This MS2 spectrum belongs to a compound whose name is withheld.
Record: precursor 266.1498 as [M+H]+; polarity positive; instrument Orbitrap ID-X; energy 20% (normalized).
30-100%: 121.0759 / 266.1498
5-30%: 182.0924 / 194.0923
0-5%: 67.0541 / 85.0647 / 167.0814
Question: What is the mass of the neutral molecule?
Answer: 265.1426
Question: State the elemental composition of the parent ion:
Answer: C13H20N3O3+
Question: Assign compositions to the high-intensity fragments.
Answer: 194.0923 C9H12N3O2+, 182.0924 C8H12N3O2+, 121.0759 C7H9N2+, 85.0647 C5H9O+, 67.0541 C5H7+
Question: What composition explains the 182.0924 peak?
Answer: C8H12N3O2+
Question: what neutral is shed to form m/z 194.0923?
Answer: C4H8O
Question: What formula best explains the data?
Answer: C13H19N3O3
Question: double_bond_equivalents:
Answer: 6
Question: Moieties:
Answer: amide; pyrazole
Question: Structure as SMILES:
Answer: C1(C(=O)NOC2CCOCC2)CCCc2ccnn21
